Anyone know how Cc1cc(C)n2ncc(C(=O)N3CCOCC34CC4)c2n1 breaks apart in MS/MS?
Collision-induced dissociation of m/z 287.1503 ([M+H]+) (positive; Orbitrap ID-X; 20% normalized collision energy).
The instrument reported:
72.081 -- 0.12 C4H10N+ | 98.060 -- 0.03 C5H8NO+ | 98.096 -- 0.07 C6H12N+ | 174.066 -- 0.33 C9H8N3O+ | 192.077 -- 1.00 | 216.077 -- 0.02 C11H10N3O2+ | 287.151 -- 0.10 C15H19N4O2+
